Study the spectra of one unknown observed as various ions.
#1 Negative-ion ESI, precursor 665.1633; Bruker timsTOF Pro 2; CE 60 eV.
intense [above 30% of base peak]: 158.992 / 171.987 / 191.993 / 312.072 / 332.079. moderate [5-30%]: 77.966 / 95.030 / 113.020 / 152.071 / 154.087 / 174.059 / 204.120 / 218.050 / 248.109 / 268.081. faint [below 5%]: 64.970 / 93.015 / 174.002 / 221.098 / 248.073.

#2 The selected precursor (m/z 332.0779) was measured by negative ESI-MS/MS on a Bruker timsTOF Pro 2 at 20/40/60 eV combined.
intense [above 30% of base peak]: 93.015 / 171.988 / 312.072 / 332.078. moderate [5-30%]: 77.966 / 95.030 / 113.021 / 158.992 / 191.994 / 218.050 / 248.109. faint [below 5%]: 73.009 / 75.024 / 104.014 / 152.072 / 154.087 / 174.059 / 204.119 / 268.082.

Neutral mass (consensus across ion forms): 333.0853 from 665.1633 as [2M-H]-, 333.0852 from 332.0779 as [M-H]-
1. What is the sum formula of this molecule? C14H17F2NO4S
2. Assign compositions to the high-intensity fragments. from the [2M-H]- precursor, 191.993 C6H4F2NO2S-, 171.987 C6H3FNO2S-, 158.992 C6H4FO2S-, 154.087 C8H12NO2-, 95.030 C6H4F-
3. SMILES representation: O=C(O)C1CCC(CNS(=O)(=O)c2c(F)cccc2F)CC1
